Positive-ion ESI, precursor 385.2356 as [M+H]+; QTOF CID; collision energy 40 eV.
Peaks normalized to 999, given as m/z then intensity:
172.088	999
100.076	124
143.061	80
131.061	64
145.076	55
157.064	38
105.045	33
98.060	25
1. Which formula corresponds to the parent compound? C20H28N6O2
2. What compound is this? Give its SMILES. Cn1cc(CN2CCN(C(=O)CN3CCOCC3)CC2)c(-c2cccnc2)n1
